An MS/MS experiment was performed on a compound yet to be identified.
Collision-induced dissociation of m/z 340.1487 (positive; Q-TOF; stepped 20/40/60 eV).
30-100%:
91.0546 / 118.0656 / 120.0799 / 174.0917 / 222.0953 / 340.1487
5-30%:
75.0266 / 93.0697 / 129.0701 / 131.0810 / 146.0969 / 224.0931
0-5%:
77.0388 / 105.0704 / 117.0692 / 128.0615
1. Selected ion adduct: [M+H]+
2. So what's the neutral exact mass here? 339.1405
3. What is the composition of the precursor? C19H22N3OS+
4. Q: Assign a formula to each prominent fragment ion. 222.0953 C12H16NOS+, 174.0917 C11H12NO+, 120.0799 C8H10N+, 118.0656 C8H8N+, 91.0546 C7H7+
5. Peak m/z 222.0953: C12H16NOS+
6. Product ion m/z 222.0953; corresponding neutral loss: C7H6N2
7. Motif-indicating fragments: 91.0546 = benzyl/tropylium; 77.0388 = phenyl
8. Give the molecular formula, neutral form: C19H21N3OS
9. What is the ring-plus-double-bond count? 11
10. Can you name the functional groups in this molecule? amide, thioether, benzene ring, imidazole
11. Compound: N-({4-[(1H-1,3-benzodiazol-1-yl)methyl]phenyl}methyl)-2-(methylsulfanyl)propanamide
12. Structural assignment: CSC(C)C(=O)NCc1ccc(Cn2cnc3ccccc32)cc1
